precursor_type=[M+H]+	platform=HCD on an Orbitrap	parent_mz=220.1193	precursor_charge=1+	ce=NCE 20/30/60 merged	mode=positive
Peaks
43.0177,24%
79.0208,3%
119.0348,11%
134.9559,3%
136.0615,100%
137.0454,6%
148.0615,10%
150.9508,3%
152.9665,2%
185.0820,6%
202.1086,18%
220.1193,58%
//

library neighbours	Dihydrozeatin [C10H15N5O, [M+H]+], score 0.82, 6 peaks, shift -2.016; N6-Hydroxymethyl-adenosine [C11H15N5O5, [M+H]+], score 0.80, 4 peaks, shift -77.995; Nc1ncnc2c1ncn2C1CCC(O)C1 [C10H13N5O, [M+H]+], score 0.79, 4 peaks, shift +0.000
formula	C10H13N5O
precursor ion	C10H14N5O+
diagnostic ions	136.0615 = protonated adenine
class	Imidazopyrimidines
np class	Alkaloids; Pseudoalkaloids
smiles	CC(=CCNc1ncnc2nc[nH]c12)CO
name	trans-Zeatin
reported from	Zea mays, Solanum lycopersicum and others
